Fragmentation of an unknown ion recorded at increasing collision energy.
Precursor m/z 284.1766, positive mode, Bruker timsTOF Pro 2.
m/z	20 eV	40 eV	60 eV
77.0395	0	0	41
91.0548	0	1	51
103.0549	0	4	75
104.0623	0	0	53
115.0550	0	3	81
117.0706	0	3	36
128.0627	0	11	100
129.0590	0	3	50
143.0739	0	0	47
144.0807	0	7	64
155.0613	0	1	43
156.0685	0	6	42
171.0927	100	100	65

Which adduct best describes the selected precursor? [M+H]+
Write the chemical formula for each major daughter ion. 171.0927 C11H11N2+; 156.0685 C10H8N2+; 155.0613 C10H7N2+; 144.0807 C10H10N+; 129.0590 C9H7N+; 104.0623 C8H8+; 103.0549 C8H7+; 91.0548 C7H7+
Write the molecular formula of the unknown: C17H21N3O
Elucidated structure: N(Cc1ccc(-n2cccn2)cc1C)C(=O)C(C)C1CC1
